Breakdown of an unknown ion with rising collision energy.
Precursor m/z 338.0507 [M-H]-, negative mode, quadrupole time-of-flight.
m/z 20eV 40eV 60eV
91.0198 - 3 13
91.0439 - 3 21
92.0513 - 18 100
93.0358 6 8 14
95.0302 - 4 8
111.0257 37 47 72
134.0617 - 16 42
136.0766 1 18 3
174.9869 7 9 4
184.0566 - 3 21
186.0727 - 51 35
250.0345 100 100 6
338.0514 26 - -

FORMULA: C15H14FNO5S
SMILES: O=C(O)c1cc(F)cc(S(=O)(=O)N(CCO)c2ccccc2)c1
NAME: 3-fluoro-5-[(2-hydroxyethyl)(phenyl)sulfamoyl]benzoic acid
